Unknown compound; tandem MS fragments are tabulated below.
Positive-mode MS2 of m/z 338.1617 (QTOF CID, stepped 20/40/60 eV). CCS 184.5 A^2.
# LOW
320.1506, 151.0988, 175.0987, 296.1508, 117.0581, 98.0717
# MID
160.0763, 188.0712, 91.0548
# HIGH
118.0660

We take [M+H]+, so the intact neutral weighs 338.1617 - 1.0073 = 337.1544 Da.
38 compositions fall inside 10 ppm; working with C18H19N5O2 (+1.6 ppm; RDBE 12).
Working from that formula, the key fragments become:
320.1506 C18H18N5O+, loss of water (H2O)
188.0712 C11H10NO2+, loss of C7H10N4
160.0763 C10H10NO+, loss of C8H10N4O
118.0660 C8H8N+, loss of C10H12N4O2
91.0548 C7H7+, loss of C11H13N5O2; benzyl/tropylium
Fragment-to-structure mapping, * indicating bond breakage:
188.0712 *C(=O)C1Cc2ccccc2N1C(C)=O
160.0763 *C1Cc2ccccc2N1C(C)=O
118.0660 *C1Cc2ccccc2N1*
91.0548 *Cc1ccccc1*
The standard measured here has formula C18H19N5O2 and structure CC(=O)N1c2ccccc2CC1C(=O)Nc1cc(C)n(CCC#N)n1.
